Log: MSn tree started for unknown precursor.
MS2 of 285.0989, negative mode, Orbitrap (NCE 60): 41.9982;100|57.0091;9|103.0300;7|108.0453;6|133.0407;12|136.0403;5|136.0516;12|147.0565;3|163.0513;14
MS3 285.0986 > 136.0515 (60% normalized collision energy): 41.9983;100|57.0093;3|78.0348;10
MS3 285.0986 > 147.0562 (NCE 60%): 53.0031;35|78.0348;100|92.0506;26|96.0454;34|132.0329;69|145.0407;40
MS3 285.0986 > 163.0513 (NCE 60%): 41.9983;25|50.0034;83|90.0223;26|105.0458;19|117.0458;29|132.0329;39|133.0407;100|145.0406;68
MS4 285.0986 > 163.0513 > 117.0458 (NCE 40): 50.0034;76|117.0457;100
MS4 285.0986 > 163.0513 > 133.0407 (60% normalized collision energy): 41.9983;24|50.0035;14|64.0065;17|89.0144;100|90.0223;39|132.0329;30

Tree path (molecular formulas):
C14H13N4O3- -(C8H7NO2)-> C6H6N3O-
C14H13N4O3- -(C6H6N2O2)-> C8H7N2O-
C14H13N4O3- -(C6H6N2O)-> C8H7N2O2- -(CH2O2)-> C7H5N2-
C14H13N4O3- -(C6H6N2O)-> C8H7N2O2- -(CH2O)-> C7H5N2O-
1. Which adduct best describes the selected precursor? [M-H]-
2. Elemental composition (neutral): C14H14N4O3
3. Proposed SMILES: Cc1ncc(CO)c(C=NNC(=O)c2ccncc2)c1O
4. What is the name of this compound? Pyridoxal isonicotinoyl hydrazone
